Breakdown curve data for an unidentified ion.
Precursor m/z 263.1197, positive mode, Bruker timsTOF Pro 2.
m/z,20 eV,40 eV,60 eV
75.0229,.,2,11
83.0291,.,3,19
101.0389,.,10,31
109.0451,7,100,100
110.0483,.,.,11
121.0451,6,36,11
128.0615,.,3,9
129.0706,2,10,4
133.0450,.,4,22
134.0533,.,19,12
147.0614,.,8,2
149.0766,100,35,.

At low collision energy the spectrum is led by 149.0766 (C10H10F+); at high energy, 109.0451 (C7H6F+) takes over.
Ion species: [M+H]+. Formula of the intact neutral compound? C14H15FN2O2. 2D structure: COCc1noc(C2(c3cccc(F)c3)CCC2)n1.
